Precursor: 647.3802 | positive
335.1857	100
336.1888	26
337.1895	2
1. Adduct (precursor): [2M+Na]+
2. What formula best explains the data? C18H24N4O
3. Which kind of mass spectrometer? Bruker timsTOF Pro 2
4. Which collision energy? 60 eV
5. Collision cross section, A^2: 263.2
